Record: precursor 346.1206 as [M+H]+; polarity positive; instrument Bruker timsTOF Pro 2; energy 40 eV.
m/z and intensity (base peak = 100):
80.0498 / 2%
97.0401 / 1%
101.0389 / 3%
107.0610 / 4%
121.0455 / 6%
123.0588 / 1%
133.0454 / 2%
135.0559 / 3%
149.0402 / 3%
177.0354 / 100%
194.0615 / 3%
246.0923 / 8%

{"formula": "C17H16FN3O4", "smiles": "C1(Oc2cn[nH]c2)COCC1NC(=O)c1oc2ccc(F)cc2c1C", "name": "5-fluoro-3-methyl-N-[(3S,4S)-4-(1H-pyrazol-4-yloxy)oxolan-3-yl]-1-benzofuran-2-carboxamide"}
